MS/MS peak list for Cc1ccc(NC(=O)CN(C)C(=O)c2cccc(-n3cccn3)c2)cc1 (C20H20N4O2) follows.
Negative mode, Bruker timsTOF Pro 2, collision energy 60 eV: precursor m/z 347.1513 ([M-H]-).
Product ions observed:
106.0658	100
143.0613	68
187.0894	40
115.0417	38
67.0293	34
128.0503	32
158.0608	23
196.0544	21
159.0930	17
144.0451	16
129.0588	16
198.0433	15
161.0718	9
185.0722	8
104.0499	8
134.0616	8
169.0399	7
141.0459	7
102.0337	6
224.0491	5
